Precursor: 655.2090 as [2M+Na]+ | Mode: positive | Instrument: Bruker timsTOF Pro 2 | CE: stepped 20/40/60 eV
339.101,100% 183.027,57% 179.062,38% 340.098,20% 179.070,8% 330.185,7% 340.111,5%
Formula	C14H16N6OS
Precursor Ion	C28H32N12NaO2S2+
Fragments	339.101 C14H16N6NaOS+, 179.062 C7H12N2NaS+
Groups	urea; pyridine; thiazole
Smiles	Cc1cnc(C(C)CNC(=O)Nc2nnc3ccccn23)s1
